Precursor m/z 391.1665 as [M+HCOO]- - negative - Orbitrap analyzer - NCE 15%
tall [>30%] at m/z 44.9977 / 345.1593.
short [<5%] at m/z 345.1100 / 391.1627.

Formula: C22H22N2O2
Smiles: CC(=O)Nc1ccc(C)c(C(=O)NC(C)c2cccc3ccccc23)c1
Name: PLpro inhibitor
